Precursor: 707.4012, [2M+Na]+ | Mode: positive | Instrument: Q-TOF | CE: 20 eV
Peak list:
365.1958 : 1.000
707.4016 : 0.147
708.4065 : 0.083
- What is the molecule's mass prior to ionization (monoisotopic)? 342.2056
- Formula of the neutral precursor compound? C19H26N4O2
- Fragment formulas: 365.1958 C19H26N4NaO2+
